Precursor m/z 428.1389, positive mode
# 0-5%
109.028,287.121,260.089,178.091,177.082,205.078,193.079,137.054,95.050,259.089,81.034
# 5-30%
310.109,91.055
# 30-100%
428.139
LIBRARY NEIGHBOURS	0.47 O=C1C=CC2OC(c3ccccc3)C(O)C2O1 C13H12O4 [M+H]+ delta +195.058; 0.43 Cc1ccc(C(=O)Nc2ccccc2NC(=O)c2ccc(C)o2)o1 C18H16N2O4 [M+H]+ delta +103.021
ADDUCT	[M+Na]+
CANDIDATE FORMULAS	C25H24ClNO2 (+0.3 ppm), C23H20FN3O3 (+2.0 ppm), C13H21F2N9O2S (-2.5 ppm), C14H26ClF2N3O6 (+4.6 ppm), C13H24N7O6P (-7.1 ppm); 138 CHNOPSFCl formulas within 10 ppm
FORMULA	C23H20FN3O3
PRECURSOR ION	C23H20FN3NaO3+
RDBE	15
GROUPS	amide; aniline nitrogen; nitrile; benzene ring; furan; aryl fluoride
SMILES	CN1CCCN(C(=O)c2ccc(COc3ccccc3C#N)o2)c2cc(F)ccc21
INSTRUMENT	Bruker timsTOF Pro 2
COLLISION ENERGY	20/40/60 eV combined
CCS	288.1
